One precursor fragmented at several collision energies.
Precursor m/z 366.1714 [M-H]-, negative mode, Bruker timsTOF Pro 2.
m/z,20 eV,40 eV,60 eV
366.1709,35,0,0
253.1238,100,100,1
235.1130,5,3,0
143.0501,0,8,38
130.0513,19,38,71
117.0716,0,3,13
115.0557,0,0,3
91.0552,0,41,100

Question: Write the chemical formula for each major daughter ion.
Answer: 143.0501 C10H7O-, 130.0513 C5H8NO3-, 117.0716 C9H9-, 91.0552 C7H7-
Question: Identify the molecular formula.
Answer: C22H25NO4
Question: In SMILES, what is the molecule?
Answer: O=C(O)C1COCCN1C(=O)CC(Cc1ccccc1)Cc1ccccc1
